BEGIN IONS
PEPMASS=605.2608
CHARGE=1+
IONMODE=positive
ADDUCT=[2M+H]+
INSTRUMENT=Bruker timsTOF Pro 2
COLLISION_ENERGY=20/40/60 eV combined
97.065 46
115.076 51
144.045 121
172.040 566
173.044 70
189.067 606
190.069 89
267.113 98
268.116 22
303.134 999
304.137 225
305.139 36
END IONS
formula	C16H18N2O4
smiles	CC(C)(CCC(=O)O)NC(=O)c1cc2ccccc2c(=O)[nH]1
